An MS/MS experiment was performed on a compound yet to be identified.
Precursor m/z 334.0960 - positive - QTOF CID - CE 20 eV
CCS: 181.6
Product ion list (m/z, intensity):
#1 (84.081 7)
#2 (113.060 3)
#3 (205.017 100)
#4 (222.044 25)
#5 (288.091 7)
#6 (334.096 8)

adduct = [M+H]+
formula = C16H16ClN3O3
smiles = CC(NC(=O)c1cnn(-c2cccc(Cl)c2)c1)(C(=O)O)C1CC1
